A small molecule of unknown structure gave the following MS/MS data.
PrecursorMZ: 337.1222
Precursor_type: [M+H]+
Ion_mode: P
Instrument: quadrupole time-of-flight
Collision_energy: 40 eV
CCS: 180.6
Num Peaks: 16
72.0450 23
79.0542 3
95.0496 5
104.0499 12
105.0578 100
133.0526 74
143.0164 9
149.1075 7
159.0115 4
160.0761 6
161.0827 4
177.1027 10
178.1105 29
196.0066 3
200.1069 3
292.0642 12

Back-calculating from [M+H]+, 337.1222 - 1.0073 yields a neutral mass of 336.1149 Da.
With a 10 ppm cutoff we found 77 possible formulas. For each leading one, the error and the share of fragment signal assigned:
C14H14F2N6O2 +0.9 ppm, 100%
C16H20N2O4S +1.6 ppm, 100%
C11H15F3N6O3 -2.5 ppm, 100%
On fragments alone C16H20N2O4S and C14H14F2N6O2 are a draw. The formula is C16H20N2O4S (+1.6 ppm, RDBE 8).
With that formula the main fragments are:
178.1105 C10H14N2O+, loss of C6H7O3S
133.0526 C8H7NO+, loss of C8H14NO3S
105.0578 C7H7N+, loss of C9H14NO4S
104.0499 C7H6N+, loss of C9H15NO4S
72.0450 C3H6NO+, loss of C13H15NO3S
Record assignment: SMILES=c1cc(C(=O)N(C)C)cc(NS(=O)(=O)c2cc(C)oc2C)c1C; formula=C16H20N2O4S
